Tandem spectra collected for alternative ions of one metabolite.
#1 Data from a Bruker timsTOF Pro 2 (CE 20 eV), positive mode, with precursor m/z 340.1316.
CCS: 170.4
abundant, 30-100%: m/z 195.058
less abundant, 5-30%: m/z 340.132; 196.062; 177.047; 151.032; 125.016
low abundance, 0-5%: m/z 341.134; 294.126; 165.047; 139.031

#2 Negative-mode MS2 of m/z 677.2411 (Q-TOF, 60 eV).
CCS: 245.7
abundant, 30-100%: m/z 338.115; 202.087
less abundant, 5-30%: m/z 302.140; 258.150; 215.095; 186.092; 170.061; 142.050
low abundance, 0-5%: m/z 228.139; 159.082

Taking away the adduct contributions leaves 339.1243 from 340.1316 as [M+H]+, 339.1242 from 677.2411 as [2M-H]-.
- Molecular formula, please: C17H22ClNO4
- For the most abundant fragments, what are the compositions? from the [M+H]+ precursor, 195.058 C11H12ClO+, 177.047 C11H10Cl+, 151.032 C9H8Cl+, 125.016 C7H6Cl+
- Proposed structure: C1CC(C(=O)NC(CCC)C(=O)O)(c2ccccc2Cl)CCO1
